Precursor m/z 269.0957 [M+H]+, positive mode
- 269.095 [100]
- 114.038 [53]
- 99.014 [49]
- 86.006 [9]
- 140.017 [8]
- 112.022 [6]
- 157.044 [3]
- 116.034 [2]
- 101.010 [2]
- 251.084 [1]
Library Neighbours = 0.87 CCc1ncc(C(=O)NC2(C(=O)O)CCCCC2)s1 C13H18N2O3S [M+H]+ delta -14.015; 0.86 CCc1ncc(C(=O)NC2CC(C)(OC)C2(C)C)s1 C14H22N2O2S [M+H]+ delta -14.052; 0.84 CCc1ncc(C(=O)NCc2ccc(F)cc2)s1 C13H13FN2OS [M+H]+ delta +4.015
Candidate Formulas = C12H16N2O3S (+1.0 ppm), C13H9FN6 (+4.3 ppm), C14H14F2O3 (-10.0 ppm); 30 CHNOPSFCl formulas within 10 ppm
Formula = C12H16N2O3S
Fragments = 114.038 C5H8NS+; 99.014 C4H5NS+; 86.006 C3H4NS+
Smiles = CCc1ncc(C(=O)NC2CCC(C(=O)O)C2)s1
Instrument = Bruker timsTOF Pro 2
Collision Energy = 20/40/60 eV combined
Ccs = 162.4
